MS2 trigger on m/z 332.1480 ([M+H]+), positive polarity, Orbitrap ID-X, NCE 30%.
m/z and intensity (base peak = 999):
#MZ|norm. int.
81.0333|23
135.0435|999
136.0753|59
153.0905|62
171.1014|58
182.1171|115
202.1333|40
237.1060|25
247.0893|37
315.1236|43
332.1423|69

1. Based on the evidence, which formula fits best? C18H21NO5
2. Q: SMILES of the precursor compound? O=C1OC2(C(=O)NCc3ccc4c(c3)OCO4)CCC1(C)C2(C)C
